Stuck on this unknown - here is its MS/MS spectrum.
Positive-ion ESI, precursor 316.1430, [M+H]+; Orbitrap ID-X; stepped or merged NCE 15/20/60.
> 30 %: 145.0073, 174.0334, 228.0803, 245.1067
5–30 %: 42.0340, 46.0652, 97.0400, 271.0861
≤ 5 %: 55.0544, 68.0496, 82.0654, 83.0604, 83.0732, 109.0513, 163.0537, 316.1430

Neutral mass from [M+H]+: 316.1430 - 1.0073 = 315.1357 Da.
Accurate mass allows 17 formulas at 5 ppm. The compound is C12H21N5O3S (-2.5 ppm, 5 rings plus double bonds).
Formulas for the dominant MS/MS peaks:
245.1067 C9H17N4O2S+, loss of C3H5NO
228.0803 C9H14N3O2S+, loss of C3H8N2O
174.0334 C5H8N3O2S+, loss of C7H14N2O
145.0073 C4H5N2O2S+, loss of C8H17N3O
97.0400 C4H5N2O+, loss of C8H17N3O2S
46.0652 C2H8N+, loss of C10H14N4O3S
42.0340 C2H4N+, loss of C10H18N4O3S
Fragment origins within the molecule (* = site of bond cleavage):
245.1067 *NC1CCN(S(=O)(=O)c2cnn(C)c2)CC1
228.0803 *C1CCN(S(=O)(=O)c2cnn(C)c2)CC1
145.0073 *S(=O)(=O)c1cnn(C)c1
97.0400 *C(*)NC(=O)NCC
Taken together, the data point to CCNC(=O)NC1CCN(S(=O)(=O)c2cnn(C)c2)CC1 (C12H21N5O3S).
